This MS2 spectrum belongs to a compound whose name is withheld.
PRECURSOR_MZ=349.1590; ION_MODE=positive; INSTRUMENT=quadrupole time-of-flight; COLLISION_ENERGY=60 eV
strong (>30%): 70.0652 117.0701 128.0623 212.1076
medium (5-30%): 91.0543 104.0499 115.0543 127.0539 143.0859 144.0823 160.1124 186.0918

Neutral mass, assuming [M+H]+: 349.1590 - 1.0073 = 348.1517 Da.
Formula: C18H24N2O3S, +2.8 ppm, RDBE 8 (one of 66 candidates at 10 ppm).
What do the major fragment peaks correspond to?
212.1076 C14H14NO+, loss of C4H11NO2S
186.0918 C12H12NO+, loss of C6H13NO2S
160.1124 C11H14N+, loss of C7H11NO3S
144.0823 C10H10N+, loss of C8H15NO3S
104.0499 C7H6N+, loss of C11H19NO3S
70.0652 C4H8N+, loss of C14H17NO3S; pyrrolinium (proline/pyrrolidine immonium)
Taken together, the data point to 2-[1-(ethanesulfonyl)pyrrolidin-2-yl]-4-phenyl-5-(propan-2-yl)-1,3-oxazole (C18H24N2O3S; CCS(=O)(=O)N1CCCC1c1nc(-c2ccccc2)c(C(C)C)o1).
